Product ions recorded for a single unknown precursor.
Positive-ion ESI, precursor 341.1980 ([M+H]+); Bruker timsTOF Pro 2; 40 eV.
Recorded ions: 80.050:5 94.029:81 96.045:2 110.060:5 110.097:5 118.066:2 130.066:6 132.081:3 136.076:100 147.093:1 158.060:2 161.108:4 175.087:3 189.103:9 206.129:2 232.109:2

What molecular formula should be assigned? C19H24N4O2. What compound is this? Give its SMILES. CC(C)n1cccc1C(=O)NCC1CC(=O)N(C)C1c1ccncc1.
